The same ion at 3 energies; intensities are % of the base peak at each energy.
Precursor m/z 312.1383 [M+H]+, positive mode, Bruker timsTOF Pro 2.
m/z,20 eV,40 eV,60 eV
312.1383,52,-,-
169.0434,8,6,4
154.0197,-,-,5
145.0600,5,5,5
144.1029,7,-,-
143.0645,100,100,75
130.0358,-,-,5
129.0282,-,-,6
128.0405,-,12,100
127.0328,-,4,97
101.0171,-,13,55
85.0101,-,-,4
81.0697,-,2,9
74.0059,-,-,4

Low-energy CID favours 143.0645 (C6H11N2S+), whereas high-energy CID favours 128.0405 (C5H8N2S+).
{"formula": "C14H21N3O3S", "smiles": "C1(C(=O)O)CCC(NC(=O)Nc2ncc(C(C)C)s2)CC1"}
